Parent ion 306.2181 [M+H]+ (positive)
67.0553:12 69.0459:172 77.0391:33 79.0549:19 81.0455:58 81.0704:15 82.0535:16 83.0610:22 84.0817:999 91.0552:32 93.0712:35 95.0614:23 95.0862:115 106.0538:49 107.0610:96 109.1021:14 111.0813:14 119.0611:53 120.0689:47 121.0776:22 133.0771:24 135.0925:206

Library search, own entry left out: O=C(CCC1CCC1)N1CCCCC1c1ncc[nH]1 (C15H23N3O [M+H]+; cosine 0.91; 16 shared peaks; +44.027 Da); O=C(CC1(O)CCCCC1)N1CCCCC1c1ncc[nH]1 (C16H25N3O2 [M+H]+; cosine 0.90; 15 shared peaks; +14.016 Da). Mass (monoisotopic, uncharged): 305.2103. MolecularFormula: C17H27N3O2. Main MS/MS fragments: 135.0925 C8H11N2+; 84.0817 C5H10N+; 69.0459 C3H5N2+. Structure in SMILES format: CCC1CC(CC(=O)N2CCCCC2c2ncc[nH]2)CCO1. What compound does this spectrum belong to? 2-(2-ethyloxan-4-yl)-1-[2-(1H-imidazol-2-yl)piperidin-1-yl]ethan-1-one. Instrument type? Bruker timsTOF Pro 2. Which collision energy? 60 eV. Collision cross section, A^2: 177.8.
